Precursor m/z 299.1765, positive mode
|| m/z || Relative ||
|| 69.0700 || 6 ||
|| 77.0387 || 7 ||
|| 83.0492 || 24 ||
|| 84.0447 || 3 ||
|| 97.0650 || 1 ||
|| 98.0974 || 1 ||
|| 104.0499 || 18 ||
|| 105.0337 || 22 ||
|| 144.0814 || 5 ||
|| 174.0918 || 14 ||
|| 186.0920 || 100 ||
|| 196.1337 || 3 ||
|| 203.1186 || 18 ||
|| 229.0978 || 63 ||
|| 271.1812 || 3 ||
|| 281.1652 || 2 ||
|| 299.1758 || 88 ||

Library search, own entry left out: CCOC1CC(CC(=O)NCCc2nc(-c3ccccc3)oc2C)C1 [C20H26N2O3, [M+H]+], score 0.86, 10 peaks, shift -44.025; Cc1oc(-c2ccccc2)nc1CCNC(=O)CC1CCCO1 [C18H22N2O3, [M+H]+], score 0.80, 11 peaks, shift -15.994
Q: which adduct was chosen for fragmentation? [M+H]+
Calc. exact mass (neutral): 298.1681
From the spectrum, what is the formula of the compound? C18H22N2O2
Product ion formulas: 229.0978 C13H13N2O2+; 186.0920 C12H12NO+; 83.0492 C5H7O+
Which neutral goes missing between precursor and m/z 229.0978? C5H10
Functional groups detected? amide, benzene ring
Structural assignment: Cc1oc(-c2ccccc2)nc1CCNC(=O)C(C)C1CC1
MS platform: Bruker timsTOF Pro 2
Collision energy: stepped 20/40/60 eV
CCS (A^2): 173.4
